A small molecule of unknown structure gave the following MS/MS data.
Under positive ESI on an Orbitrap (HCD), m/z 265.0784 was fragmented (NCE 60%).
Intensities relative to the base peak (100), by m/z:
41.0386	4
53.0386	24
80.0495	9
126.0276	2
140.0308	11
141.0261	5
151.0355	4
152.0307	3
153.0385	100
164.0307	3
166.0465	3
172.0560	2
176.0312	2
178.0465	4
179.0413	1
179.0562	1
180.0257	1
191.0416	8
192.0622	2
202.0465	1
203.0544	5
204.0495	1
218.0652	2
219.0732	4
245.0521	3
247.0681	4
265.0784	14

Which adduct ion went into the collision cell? [M+H]+. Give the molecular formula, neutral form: C13H10F2N2O2. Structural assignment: O=C(O)c1nn(-c2cccc(F)c2F)c2c1CCC2.
